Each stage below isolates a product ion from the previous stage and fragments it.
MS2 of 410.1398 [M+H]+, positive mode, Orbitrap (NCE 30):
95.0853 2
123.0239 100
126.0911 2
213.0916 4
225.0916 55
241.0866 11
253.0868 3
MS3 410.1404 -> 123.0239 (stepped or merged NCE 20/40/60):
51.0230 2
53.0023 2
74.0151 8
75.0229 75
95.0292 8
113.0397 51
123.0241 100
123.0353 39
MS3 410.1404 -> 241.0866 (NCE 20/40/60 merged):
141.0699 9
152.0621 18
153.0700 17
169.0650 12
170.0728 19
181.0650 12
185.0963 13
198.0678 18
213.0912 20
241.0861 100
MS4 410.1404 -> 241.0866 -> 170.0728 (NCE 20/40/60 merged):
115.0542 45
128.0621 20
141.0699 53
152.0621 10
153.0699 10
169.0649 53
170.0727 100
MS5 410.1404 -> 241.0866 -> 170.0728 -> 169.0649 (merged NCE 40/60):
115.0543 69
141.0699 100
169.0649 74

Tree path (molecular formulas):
C23H21FNO5+ -(C16H17NO4)-> C7H4FO+
- What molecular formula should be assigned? C23H20FNO5
- Structural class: Naphthalenes
- Compound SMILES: COc1ccc2cc(OCC3(C(=O)O)CN(C(=O)c4ccc(F)cc4)C3)ccc2c1
